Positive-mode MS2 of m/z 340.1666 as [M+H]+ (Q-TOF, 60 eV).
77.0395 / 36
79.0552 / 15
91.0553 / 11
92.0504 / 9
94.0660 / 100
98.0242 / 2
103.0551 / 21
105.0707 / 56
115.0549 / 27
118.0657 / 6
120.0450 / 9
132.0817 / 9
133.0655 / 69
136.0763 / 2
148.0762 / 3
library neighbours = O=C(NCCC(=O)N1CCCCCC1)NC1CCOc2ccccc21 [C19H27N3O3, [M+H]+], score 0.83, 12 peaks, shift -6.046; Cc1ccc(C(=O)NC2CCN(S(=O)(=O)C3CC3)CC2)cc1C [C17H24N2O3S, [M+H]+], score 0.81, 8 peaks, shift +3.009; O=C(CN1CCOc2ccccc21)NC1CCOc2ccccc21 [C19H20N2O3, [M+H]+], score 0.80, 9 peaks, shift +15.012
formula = C19H21N3O3
fragments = 133.0655 C9H9O+, 105.0707 C8H9+, 94.0660 C6H8N+
smiles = O=C(CCNC(=O)NC1c2ccccc2CC1O)Nc1ccccc1
